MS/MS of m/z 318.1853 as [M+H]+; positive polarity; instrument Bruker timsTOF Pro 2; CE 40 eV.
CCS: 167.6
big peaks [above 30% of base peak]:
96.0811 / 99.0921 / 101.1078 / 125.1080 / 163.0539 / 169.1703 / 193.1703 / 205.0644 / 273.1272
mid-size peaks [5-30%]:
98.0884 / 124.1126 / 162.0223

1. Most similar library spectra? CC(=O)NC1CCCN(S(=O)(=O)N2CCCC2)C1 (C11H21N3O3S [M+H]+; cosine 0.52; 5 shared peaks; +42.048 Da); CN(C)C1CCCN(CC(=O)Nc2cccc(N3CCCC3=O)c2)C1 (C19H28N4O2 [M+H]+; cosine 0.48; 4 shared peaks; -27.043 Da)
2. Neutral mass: 317.1773
3. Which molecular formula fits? C14H27N3O3S
4. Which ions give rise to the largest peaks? 205.0644 C7H13N2O3S+; 193.1703 C12H21N2+; 125.1080 C7H13N2+
5. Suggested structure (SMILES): CN(C)S(=O)(=O)CC(=O)N1CCCN(C2CCCC2)CC1
